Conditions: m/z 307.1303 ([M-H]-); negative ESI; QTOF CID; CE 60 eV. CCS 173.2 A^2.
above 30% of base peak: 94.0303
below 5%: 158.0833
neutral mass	308.1372
candidate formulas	C15H20N2O5 (+1.2 ppm), C16H24N2S2 (-1.7 ppm), C12H24N2O5S (-9.8 ppm); 34 CHNOPSFCl formulas within 10 ppm
formula	C15H20N2O5
smiles	O=C(O)CN(C(=O)CCn1ccccc1=O)C1CCOCC1
name	2-[N-(oxan-4-yl)-3-(2-oxo-1,2-dihydropyridin-1-yl)propanamido]acetic acid
